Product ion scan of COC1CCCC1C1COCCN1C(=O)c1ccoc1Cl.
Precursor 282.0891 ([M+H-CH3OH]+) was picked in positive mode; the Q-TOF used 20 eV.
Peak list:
strong (>30%): 128.9743 214.0264 282.0897
medium (5-30%): 172.0161
weak (<5%): 176.0707
CCS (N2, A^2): 164.7
